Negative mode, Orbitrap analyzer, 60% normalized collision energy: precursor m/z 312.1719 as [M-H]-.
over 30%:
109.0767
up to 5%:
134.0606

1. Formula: C18H23N3O2
2. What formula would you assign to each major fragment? 109.0767 C6H9N2-
3. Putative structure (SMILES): CC(=O)c1ccc(NC(=O)C(C)Cn2nc(C)c(C)c2C)cc1
4. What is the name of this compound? N-(4-acetylphenyl)-2-methyl-3-(3,4,5-trimethyl-1H-pyrazol-1-yl)propanamide
